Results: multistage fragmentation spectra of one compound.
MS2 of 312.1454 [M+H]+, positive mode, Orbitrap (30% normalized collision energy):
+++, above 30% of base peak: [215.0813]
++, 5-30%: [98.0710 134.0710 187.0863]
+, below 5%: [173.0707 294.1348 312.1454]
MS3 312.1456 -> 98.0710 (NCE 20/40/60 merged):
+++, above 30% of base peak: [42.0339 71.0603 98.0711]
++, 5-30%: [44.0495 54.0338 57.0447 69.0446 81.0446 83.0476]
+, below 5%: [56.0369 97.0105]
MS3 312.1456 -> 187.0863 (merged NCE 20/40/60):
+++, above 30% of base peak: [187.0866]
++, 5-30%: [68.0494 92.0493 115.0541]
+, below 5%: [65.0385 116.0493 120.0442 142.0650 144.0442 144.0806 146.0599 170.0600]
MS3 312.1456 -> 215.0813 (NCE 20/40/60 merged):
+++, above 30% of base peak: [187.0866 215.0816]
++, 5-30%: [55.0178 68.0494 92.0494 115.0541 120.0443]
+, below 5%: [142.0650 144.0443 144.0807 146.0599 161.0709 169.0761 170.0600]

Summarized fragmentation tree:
C16H18N5O2+ -(C12H10N2O2)-> C4H8N3+
C16H18N5O2+ -(C5H7N3O)-> C11H11N2O+
C16H18N5O2+ -(C4H7N3)-> C12H11N2O2+
1. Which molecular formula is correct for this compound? C16H17N5O2
2. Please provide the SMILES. Cn1cc(NC(=O)CCCc2nc(=O)c3ccccc3[nH]2)cn1
